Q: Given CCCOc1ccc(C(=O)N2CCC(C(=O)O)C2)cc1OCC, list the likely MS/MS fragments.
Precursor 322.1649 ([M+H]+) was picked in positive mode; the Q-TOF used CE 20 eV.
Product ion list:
# tall (above 30% of base peak)
207.1024 [C12H15O3+] / 322.1650 [C17H24NO5+]
# medium (5-30%)
165.0555 [C9H9O3+] / 142.0507 [C6H8NO3+]
